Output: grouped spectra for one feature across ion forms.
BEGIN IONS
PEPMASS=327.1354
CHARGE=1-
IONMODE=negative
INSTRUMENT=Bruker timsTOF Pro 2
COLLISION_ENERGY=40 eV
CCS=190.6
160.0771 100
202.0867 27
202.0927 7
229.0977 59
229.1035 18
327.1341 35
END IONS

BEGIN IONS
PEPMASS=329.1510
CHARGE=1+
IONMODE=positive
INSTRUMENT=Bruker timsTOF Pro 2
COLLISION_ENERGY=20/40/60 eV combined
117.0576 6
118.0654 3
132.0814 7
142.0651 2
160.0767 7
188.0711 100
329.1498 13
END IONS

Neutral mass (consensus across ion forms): 328.1427 from 327.1354 as [M-H]-; 328.1437 from 329.1510 as [M+H]+
Give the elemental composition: C18H20N2O4
What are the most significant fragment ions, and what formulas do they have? from the [M+H]+ precursor, 188.0711 C11H10NO2+, 160.0767 C10H10NO+, 132.0814 C9H10N+, 118.0654 C8H8N+, 117.0576 C8H7N+
Assigned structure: C1CC2C(C(=O)O)CC1N2C(=O)c1ccc2c(c1)CCC(=O)N2C
